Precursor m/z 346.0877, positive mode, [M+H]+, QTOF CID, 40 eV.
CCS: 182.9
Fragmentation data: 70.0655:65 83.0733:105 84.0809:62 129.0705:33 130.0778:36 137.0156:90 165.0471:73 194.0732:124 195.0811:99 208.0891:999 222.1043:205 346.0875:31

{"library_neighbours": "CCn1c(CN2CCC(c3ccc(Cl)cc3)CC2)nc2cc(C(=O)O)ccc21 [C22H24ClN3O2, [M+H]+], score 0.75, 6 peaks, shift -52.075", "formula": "C15H20ClNO4S", "precursor_ion": "C15H21ClNO4S+", "diagnostic_ions": "84.0809 = tetrahydropyridinium (piperidine type)", "smiles": "O=C(O)CS(=O)(=O)CCN1CCC(c2ccc(Cl)cc2)CC1"}
